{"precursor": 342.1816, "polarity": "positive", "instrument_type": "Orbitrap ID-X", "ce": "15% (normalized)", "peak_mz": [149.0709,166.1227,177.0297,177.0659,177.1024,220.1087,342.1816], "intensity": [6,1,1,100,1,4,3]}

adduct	[M+H]+
candidate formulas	C19H23N3O3 (+1.1 ppm), C15H27F3NO2P (+3.4 ppm), C14H24ClN7O (+3.6 ppm), C13H24N7O2P (+4.1 ppm), C18H28ClNO3 (-4.2 ppm); 21 CHNOPSFCl formulas within 5 ppm
formula	C19H23N3O3
fragments	220.1087 C11H14N3O2+; 177.0659 C9H9N2O2+; 149.0709 C8H9N2O+
rdbe	10
groups	amide; benzene ring
smiles	Cc1cc(C)cc(OCCNC(=O)Cn2nc(C3CC3)ccc2=O)c1
